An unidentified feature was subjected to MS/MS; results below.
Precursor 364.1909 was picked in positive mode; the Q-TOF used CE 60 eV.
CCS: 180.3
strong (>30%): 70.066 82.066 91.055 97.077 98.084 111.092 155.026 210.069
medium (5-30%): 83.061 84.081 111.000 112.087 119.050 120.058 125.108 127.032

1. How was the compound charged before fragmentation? [M+H]+
2. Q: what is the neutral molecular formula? C18H26ClN5O
3. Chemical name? 1-[2-(2-chlorophenoxy)ethyl]-4-[(4-ethyl-5-methyl-4H-1,2,4-triazol-3-yl)methyl]piperazine
4. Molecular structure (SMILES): CCn1c(C)nnc1CN1CCN(CCOc2ccccc2Cl)CC1
